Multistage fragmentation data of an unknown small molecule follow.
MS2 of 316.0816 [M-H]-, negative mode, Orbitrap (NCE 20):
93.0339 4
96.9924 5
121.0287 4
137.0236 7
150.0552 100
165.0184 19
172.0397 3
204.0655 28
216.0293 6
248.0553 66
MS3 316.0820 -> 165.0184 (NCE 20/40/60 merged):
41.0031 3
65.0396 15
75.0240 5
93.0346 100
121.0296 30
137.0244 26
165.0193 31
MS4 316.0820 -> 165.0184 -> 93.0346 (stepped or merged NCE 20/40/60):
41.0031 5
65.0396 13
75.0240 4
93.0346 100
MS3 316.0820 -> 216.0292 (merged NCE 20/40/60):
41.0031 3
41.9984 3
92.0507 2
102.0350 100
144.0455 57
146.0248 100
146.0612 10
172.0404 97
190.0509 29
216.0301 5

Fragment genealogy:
C16H14NO6- -(C8H9NO2)-> C8H5O4- -(C2O3)-> C6H5O-
C16H14NO6- -(C5H8O2)-> C11H6NO4-
Write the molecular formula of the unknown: C16H15NO6. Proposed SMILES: COC(=O)c1ccccc1NC(=O)C1C2C=CC(O2)C1C(=O)O.
